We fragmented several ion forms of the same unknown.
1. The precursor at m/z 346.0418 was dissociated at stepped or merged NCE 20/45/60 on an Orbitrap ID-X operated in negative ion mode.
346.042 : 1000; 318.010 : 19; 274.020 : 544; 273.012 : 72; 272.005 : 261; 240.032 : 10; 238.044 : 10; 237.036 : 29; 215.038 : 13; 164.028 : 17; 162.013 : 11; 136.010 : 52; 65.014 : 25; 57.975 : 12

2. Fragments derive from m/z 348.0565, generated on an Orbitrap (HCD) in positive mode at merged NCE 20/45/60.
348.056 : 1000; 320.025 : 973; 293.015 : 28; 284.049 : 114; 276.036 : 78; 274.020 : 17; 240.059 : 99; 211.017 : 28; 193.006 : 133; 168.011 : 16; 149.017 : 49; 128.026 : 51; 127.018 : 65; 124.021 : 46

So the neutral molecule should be 347.0491 from 346.0418 as [M-H]-, 347.0492 from 348.0565 as [M+H]+.
{"formula": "C16H14ClN3O2S", "fragments": "from the [M+H]+ precursor, 320.025 C14H11ClN3O2S+; 284.049 C14H10N3O2S+; 276.036 C13H11ClN3S+; 240.059 C13H10N3S+; 193.006 C8H5N2O2S+", "smiles": "CCOC(=O)c1sc2ncnc(Nc3ccc(Cl)cc3)c2c1C"}
